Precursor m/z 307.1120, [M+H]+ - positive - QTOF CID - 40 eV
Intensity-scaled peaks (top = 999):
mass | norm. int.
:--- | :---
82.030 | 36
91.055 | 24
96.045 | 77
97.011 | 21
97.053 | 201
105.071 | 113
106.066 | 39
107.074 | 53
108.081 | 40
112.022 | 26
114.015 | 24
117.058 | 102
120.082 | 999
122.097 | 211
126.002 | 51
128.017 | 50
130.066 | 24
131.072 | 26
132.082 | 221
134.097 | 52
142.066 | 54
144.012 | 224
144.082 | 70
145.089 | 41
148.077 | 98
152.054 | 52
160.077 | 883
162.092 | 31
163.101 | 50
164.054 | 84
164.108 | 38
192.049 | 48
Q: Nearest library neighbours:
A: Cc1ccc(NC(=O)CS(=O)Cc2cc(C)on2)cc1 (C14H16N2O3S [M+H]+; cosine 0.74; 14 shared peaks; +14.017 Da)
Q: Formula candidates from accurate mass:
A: C10H21F3N2OS2 (-0.1 ppm), C15H16ClFN4 (-0.1 ppm), C15H18N2O3S (+3.0 ppm), C11H18N2O8 (-5.2 ppm); 53 CHNOPSFCl formulas within 10 ppm
Q: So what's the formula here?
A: C15H18N2O3S
Q: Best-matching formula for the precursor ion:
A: C15H19N2O3S+
Q: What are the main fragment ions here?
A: 160.077 C10H10NO+, 144.012 C5H6NO2S+, 120.082 C8H10N+
Q: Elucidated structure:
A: Cc1cc(CS(=O)CC(=O)Nc2c(C)cccc2C)no1
